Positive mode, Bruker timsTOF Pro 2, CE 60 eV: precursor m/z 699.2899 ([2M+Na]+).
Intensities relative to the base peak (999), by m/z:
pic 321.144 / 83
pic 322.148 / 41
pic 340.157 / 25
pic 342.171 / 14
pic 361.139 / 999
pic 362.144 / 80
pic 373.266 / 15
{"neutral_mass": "338.1491", "formula": "C17H18N6O2", "rdbe": "12", "smiles": "CCn1ncc(C(=O)NC2CCN(Cc3ccc(C#N)cc3)C2=O)n1", "name": "N-{1-[(4-cyanophenyl)methyl]-2-oxopyrrolidin-3-yl}-2-ethyl-2H-1,2,3-triazole-4-carboxamide"}
